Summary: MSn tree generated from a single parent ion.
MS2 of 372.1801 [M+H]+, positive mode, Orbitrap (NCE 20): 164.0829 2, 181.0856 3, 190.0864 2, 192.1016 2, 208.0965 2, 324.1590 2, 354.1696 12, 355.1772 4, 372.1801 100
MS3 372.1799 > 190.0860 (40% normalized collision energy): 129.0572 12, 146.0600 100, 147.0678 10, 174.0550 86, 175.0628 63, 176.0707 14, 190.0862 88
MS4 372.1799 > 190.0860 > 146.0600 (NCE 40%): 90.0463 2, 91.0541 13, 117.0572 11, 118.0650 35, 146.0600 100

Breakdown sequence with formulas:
C21H26NO5+ -(C10H14O3)-> C11H12NO2+ -(C2H4O)-> C9H8NO+
Composition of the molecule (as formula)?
C21H25NO5
Assigned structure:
COc1cc2c(cc1OC)C1Cc3ccc(OC)c(OC)c3C[N+]1([O-])CC2
Substance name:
Corynoxidine
